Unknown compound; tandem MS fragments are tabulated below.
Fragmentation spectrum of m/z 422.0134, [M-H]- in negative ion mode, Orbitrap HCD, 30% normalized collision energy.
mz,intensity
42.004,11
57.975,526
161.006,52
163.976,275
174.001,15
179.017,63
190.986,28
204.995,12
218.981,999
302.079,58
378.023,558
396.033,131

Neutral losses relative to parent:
CO2 (carbon dioxide) to 378.023
What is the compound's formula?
C19H12F3NO3S2
Common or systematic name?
CY-09
Putative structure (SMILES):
C(=C1SC(=S)N(Cc2cccc(C(F)(F)F)c2)C1=O)c1ccc(C(=O)O)cc1
